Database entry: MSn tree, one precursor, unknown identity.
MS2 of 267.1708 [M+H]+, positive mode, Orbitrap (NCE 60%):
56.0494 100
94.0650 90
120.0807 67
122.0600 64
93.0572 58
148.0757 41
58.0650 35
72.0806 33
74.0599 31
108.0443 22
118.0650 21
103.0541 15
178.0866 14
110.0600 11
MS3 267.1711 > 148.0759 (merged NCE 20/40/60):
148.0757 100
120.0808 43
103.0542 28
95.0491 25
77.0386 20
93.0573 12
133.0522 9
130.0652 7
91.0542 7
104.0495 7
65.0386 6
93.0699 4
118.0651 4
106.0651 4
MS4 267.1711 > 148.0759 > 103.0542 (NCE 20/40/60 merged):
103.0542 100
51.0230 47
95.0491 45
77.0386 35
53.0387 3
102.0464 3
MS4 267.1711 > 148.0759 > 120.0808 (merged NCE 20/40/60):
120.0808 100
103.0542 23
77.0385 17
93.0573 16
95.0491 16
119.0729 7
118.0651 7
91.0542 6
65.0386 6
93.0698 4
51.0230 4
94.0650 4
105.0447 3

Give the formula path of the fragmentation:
C14H23N2O3+ -(C5H13NO2)-> C9H10NO+ -(CH3NO)-> C8H7+
C14H23N2O3+ -(C5H13NO2)-> C9H10NO+ -(CO)-> C8H10N+
1. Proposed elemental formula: C14H22N2O3
2. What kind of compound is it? Benzene and substituted derivatives / Anilides
3. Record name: practolol
4. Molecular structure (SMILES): CC(=O)Nc1ccc(OCC(O)CNC(C)C)cc1
